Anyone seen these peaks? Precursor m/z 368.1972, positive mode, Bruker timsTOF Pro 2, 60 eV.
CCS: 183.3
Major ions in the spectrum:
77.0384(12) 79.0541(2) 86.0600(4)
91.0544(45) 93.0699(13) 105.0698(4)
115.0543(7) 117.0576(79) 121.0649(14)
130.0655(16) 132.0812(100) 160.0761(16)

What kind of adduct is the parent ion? [M+H]+. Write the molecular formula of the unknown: C21H25N3O3. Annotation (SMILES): CN(C)C(=O)COc1cccc(CNC(=O)C2CCCc3cccnc32)c1.
